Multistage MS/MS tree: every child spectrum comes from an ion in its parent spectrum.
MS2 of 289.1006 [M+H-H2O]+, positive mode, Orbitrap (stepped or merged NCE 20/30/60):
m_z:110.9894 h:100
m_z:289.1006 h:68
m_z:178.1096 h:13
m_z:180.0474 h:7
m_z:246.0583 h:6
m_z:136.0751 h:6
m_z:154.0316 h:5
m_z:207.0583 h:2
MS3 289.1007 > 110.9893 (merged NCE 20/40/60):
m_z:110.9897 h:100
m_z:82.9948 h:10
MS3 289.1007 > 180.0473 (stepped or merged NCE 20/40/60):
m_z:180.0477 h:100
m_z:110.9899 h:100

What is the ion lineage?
C15H17N2O2S+ -(C10H14N2O)-> C5H3OS+
C15H17N2O2S+ -(C6H7NO)-> C9H10NOS+
Formula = C15H18N2O3S
Smiles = O=C(c1cccs1)N1CCN(CC(O)c2ccco2)CC1
